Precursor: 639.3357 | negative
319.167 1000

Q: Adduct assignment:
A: [2M-H]-
Q: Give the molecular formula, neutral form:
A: C17H24N2O4
Q: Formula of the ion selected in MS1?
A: C34H47N4O8-
Q: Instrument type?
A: Bruker timsTOF Pro 2
Q: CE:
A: 20 eV
Q: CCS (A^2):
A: 247.4
